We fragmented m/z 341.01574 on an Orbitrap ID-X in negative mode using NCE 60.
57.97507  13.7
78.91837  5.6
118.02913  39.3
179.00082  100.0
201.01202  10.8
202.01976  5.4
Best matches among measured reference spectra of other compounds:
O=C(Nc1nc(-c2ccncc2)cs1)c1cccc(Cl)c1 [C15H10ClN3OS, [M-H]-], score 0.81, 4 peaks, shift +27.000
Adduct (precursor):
[M-H]-
What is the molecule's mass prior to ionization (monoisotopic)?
342.0230
What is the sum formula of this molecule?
C17H11ClN2O2S
Connectivity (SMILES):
O=C(Nc1nc2c(s1)COc1ccccc1-2)c1ccccc1Cl
Record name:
2-chloro-N-(4H-chromeno[4,3-d]thiazol-2-yl)benzamide
